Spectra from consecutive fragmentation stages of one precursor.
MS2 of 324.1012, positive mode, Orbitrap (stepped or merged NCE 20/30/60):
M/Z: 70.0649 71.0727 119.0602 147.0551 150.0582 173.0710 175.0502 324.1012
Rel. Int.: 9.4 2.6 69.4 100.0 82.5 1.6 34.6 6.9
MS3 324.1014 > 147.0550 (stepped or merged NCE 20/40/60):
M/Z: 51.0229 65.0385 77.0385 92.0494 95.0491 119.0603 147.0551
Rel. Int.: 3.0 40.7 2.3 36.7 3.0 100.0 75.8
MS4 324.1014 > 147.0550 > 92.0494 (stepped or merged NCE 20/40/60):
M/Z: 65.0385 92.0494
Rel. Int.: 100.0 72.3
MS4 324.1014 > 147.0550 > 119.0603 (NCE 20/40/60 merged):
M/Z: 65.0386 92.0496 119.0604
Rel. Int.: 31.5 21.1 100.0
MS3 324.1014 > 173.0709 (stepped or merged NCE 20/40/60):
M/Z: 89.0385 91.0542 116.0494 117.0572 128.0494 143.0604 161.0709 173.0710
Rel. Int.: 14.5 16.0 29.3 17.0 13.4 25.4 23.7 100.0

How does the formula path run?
C14H18N3O4S+ -(C6H11NO3S)-> C8H7N2O+ -(C2HNO)-> C6H6N+
C14H18N3O4S+ -(C6H11NO3S)-> C8H7N2O+ -(CO)-> C7H7N2+
{"adduct": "[M+H]+", "formula": "C14H17N3O4S", "smiles": "CS(=O)(=O)C1CCN(C(=O)Cn2c(=O)[nH]c3ccccc32)C1"}
